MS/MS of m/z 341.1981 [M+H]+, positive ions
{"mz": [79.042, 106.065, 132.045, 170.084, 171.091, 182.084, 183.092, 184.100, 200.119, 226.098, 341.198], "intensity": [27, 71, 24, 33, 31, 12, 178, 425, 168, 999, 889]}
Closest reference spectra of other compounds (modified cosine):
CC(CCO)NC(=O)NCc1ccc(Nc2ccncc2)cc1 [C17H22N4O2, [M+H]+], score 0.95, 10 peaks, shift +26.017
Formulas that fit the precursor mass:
C16H33FO2S2 (+0.7 ppm), C19H24N4O2 (+2.6 ppm), C17H23F3N4 (+9.8 ppm); 37 CHNOPSFCl formulas within 10 ppm
So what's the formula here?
C19H24N4O2
For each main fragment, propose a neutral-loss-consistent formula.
226.098 C13H12N3O+; 200.119 C12H14N3+; 184.100 C12H12N2+; 183.092 C12H11N2+; 106.065 C7H8N+
Give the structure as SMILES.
O=C(NCc1ccc(Nc2ccncc2)cc1)NCC1CCOCC1
Name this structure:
3-[(oxan-4-yl)methyl]-1-({4-[(pyridin-4-yl)amino]phenyl}methyl)urea
Which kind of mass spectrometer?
Bruker timsTOF Pro 2
Energy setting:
20/40/60 eV combined
CCS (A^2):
181.5
